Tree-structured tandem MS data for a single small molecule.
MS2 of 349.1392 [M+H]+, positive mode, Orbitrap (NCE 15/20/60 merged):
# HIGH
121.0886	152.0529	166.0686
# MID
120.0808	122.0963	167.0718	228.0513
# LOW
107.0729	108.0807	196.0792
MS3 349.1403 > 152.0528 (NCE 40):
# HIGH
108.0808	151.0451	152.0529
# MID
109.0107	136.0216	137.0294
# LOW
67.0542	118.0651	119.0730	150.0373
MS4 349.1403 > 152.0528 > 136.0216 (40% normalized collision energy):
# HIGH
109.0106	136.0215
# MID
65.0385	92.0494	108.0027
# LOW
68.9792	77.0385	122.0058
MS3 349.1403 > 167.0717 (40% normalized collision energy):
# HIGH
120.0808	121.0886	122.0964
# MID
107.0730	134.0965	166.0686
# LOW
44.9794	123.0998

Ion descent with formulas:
C18H25N2OS2+ -(C10H15NOS)-> C8H10NS+ -(CH4)-> C7H6NS+
FORMULA	C18H24N2OS2
SMILES	CN(C)c1ccc(SCOCSc2ccc(N(C)C)cc2)cc1
NAME	4-{[({[4-(dimethylamino)phenyl]sulfanyl}methoxy)methyl]sulfanyl}-N,N-dimethylaniline
